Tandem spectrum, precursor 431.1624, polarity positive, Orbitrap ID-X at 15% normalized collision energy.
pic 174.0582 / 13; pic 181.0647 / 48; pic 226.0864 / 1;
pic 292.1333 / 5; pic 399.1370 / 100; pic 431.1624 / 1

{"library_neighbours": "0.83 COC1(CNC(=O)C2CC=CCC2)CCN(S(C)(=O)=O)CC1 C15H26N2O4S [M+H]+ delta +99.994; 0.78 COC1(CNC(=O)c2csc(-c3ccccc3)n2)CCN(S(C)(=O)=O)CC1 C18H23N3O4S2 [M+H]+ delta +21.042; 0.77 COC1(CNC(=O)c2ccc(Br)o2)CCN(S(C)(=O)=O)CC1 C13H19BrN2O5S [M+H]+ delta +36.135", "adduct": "[M+H]+", "formula": "C22H26N2O5S", "fragments": "399.1370 C21H23N2O4S+, 292.1333 C19H18NO2+, 181.0647 C13H9O+, 174.0582 C7H12NO2S+", "smiles": "COC1(CNC(=O)C2c3ccccc3Oc3ccccc32)CCN(S(C)(=O)=O)CC1"}
